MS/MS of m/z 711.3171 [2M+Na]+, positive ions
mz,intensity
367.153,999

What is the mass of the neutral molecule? 344.1637. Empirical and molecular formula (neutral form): C21H20N4O. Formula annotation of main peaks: 367.153 C21H20N4NaO+. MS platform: Bruker timsTOF Pro 2. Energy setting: 20 eV. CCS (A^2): 244.8.
